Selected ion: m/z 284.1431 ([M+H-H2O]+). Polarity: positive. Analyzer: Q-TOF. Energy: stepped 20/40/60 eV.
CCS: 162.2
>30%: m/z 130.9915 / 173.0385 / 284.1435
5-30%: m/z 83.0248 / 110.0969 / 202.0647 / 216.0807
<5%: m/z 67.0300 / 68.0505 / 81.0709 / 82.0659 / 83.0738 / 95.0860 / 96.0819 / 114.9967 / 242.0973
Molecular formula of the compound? C13H23N3O3S. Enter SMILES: OC1(C)CCCN(S(=O)(=O)c2cnn(C(C)C)c2)CC1.
